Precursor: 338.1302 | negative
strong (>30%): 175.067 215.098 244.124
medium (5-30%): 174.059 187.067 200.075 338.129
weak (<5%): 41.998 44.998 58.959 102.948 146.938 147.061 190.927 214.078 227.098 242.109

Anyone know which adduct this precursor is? [M-H]-. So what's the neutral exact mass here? 339.1383. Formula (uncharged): C19H18FN3O2. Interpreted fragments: 244.124 C14H15FN3-, 215.098 C13H12FN2-, 175.067 C10H8FN2-. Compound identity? 3-[3-(4-FLUOROPHENYL)-1H-PYRAZOL-5-YL]-1-(FURAN-3-CARBONYL)PIPERIDINE. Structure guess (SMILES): O=C(c1ccoc1)N1CCCC(c2cc(-c3ccc(F)cc3)n[nH]2)C1. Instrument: Orbitrap ID-X, MSn scans merged into one pseudo-MS2. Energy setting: NCE 20/40/45/60 merged.
